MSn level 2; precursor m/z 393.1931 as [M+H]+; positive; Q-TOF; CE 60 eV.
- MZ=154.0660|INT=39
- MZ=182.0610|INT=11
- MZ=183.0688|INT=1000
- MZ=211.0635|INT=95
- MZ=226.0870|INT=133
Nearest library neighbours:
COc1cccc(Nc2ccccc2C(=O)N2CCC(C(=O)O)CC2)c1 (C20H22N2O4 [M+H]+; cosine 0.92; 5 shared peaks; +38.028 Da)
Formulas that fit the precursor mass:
C22H24N4O3 (+2.5 ppm), C16H31F3O5S (+3.6 ppm), C11H30ClFN8O2S (-6.8 ppm); 91 CHNOPSFCl formulas within 10 ppm
Give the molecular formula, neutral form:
C22H24N4O3
Chemical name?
3-methoxy-N-(2-{2-[(1H-pyrazol-1-yl)methyl]morpholine-4-carbonyl}phenyl)aniline
Identify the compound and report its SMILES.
COc1cccc(Nc2ccccc2C(=O)N2CCOC(Cn3cccn3)C2)c1
